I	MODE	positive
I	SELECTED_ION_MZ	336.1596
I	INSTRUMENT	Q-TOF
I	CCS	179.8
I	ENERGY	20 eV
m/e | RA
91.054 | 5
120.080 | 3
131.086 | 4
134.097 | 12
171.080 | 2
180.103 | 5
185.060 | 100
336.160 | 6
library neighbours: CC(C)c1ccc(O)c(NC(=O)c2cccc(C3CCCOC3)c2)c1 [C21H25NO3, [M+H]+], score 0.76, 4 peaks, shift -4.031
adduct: [M+H]+
formula: C21H21NO3
smiles: COc1cc2ccccc2cc1C(=O)N(CCO)Cc1ccccc1
